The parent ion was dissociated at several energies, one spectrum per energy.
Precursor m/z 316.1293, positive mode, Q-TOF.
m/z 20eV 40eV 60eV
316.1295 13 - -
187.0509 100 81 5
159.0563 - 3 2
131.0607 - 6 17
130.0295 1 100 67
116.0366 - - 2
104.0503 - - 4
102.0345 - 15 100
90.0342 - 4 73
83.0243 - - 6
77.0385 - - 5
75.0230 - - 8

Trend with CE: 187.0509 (C10H7N2O2+) dominant early, 102.0345 (C7H4N+) dominant late.
Q: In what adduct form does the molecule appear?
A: [M+H]+
Q: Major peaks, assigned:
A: 187.0509 C10H7N2O2+; 131.0607 C8H7N2+; 130.0295 C8H4NO+; 102.0345 C7H4N+; 90.0342 C6H4N+
Q: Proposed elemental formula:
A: C16H17N3O4
Q: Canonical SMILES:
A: Cc1noc(-c2ccccc2C(=O)N2CCCC(C(=O)O)C2)n1
Q: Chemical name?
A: 1-[2-(3-methyl-1,2,4-oxadiazol-5-yl)benzoyl]piperidine-3-carboxylic acid
